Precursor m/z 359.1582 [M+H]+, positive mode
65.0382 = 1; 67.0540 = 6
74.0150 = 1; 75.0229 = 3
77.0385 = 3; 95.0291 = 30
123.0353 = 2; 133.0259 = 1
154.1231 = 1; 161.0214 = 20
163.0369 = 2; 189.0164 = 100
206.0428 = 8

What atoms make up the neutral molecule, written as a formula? C17H21F3N2O3. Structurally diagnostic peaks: 77.0385 = phenyl. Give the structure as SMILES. O=C(NC1CCCC1N1CCC(O)C1)c1ccc(OC(F)(F)F)cc1. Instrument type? Bruker timsTOF Pro 2. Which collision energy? 60 eV. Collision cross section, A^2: 184.6.
